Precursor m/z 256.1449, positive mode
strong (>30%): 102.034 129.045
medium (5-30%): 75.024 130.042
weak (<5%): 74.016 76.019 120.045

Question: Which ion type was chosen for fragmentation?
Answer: [M+H]+
Question: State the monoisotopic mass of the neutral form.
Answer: 255.1372
Question: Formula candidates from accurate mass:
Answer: C15H17N3O (+1.8 ppm), C12H18FN3O2 (-2.7 ppm), C7H21N5O3S (+4.4 ppm), C9H19F2N3O3 (-7.2 ppm); 11 CHNOPSFCl formulas within 10 ppm
Question: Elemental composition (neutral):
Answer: C15H17N3O
Question: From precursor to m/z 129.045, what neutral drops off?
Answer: C7H13NO
Question: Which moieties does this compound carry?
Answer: amide, benzene ring, piperidine
Question: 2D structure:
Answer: CC1CCN(C(=O)c2cnc3ccccc3n2)CC1
Question: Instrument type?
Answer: Bruker timsTOF Pro 2
Question: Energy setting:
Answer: 60 eV
Question: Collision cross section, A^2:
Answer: 156.8
